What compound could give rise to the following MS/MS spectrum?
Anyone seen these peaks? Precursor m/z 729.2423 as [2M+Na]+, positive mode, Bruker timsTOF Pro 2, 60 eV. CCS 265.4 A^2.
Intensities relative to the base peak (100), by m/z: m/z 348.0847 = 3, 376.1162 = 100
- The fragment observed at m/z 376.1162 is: C20H19NNaO5+
- Identify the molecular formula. C20H19NO5
- Rings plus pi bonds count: 12
- Best-matching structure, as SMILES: c1cc(C(=O)NCc2c(C(=O)OCC)oc3ccccc23)ccc1OC
